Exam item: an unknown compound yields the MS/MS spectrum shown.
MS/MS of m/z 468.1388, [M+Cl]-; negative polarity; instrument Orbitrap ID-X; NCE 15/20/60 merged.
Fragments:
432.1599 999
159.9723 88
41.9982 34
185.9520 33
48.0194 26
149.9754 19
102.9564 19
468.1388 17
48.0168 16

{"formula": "C23H29Cl2N3O", "name": "NAcM-OPT", "smiles": "CCCCN1CCC(N(Cc2ccccc2)C(=O)Nc2ccc(Cl)c(Cl)c2)CC1"}
